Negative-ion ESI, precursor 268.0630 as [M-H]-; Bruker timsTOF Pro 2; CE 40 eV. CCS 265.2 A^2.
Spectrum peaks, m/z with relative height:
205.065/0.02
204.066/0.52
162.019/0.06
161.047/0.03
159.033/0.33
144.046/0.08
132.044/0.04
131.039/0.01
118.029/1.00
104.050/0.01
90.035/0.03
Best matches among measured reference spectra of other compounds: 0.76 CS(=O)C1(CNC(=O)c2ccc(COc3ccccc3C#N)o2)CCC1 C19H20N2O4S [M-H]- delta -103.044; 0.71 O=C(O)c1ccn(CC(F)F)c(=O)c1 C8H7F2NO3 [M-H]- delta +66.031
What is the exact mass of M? 269.0700
Formula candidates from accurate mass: C12H12FNO5 (+1.2 ppm), C13H16FNS2 (-2.0 ppm), C7H16ClN5O2S (-3.9 ppm), C10H12ClN5O2 (+8.6 ppm); 23 CHNOPSFCl formulas within 10 ppm
Formula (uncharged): C12H12FNO5
Composition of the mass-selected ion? C12H11FNO5-
Key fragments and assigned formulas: 204.066 C11H10NO3-, 162.019 C8H4NO3-, 159.033 C9H5NO2-, 144.046 C9H6NO-, 118.029 C7H4NO-
Substructures: carboxylic acid, amide, benzene ring, aryl fluoride
Structure, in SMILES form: O=C(O)c1ccc(NC(=O)C2COCCO2)c(F)c1
Which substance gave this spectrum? 4-(1,4-dioxane-2-amido)-3-fluorobenzoic acid
